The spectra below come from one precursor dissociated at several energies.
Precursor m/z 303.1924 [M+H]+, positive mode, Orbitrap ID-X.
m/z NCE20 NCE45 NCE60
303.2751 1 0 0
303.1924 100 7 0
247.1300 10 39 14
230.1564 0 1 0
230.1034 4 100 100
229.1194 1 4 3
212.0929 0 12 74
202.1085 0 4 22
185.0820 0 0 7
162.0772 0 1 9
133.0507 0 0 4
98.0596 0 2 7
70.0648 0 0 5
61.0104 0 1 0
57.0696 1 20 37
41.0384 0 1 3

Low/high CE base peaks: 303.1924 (C15H23N6O+) / 230.1034 (C11H12N5O+).
Peak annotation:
247.1300 C11H15N6O+; 230.1034 C11H12N5O+; 212.0929 C11H10N5+; 202.1085 C10H12N5+; 57.0696 C4H9+
Best-fit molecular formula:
C15H22N6O
What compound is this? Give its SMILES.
Cn1ncc2c(N3CCC(C(=O)NC(C)(C)C)C3)ncnc21
